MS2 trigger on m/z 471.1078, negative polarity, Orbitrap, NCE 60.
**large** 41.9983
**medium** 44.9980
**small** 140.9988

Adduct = [M+HCOO]-
Formula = C21H19ClN4O4
